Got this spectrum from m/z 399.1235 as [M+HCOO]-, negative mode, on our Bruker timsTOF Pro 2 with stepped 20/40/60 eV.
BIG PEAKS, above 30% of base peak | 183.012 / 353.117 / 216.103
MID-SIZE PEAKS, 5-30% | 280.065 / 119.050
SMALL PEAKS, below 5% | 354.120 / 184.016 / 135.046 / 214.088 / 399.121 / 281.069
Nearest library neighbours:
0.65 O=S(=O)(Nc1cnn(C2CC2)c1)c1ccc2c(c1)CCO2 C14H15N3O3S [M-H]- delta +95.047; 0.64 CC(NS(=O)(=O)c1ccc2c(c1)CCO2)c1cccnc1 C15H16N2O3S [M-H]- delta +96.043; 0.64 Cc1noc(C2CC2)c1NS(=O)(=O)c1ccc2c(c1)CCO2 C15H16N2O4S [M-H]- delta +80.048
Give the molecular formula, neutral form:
C16H22N2O5S
Best-matching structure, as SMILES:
CNC(=O)CC1(O)CCCN(S(=O)(=O)c2ccc3c(c2)COC3)C1
Name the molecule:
2-[1-(1,3-dihydro-2-benzofuran-5-sulfonyl)-3-hydroxypiperidin-3-yl]-N-methylacetamide
